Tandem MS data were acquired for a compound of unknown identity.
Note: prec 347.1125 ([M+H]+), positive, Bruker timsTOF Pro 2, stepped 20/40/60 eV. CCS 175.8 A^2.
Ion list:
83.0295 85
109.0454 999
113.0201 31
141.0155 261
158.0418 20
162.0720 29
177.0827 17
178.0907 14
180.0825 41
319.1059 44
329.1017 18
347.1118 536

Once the [M+H]+ adduct is accounted for, M = 347.1125 - 1.0073 = 346.1052 Da.
Note: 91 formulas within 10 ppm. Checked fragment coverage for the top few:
C14H14F4N4O2 -0.2 ppm, 100%
C12H11FN10O2 +0.5 ppm, 100%
C17H13F3N4O +3.1 ppm, 100%
On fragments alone C17H13F3N4O and C14H14F4N4O2 are a draw. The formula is C17H13F3N4O (+3.1 ppm, RDBE 12).
Explaining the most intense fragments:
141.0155 C7H3F2O+, loss of C10H11FN4
113.0201 C6H3F2+, loss of C11H11FN4O
109.0454 C7H6F+, loss of C10H8F2N4O; fluorobenzyl
Proposed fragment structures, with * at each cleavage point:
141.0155 *C(=O)c1ccc(F)cc1F
113.0201 *c1ccc(F)cc1F
109.0454 *Cc1ccccc1F
The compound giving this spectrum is 2,4-difluoro-N-{1-[(2-fluorophenyl)methyl]-5-methyl-1H-1,2,3-triazol-4-yl}benzamide, C17H13F3N4O, SMILES Cc1c(NC(=O)c2ccc(F)cc2F)nnn1Cc1ccccc1F.
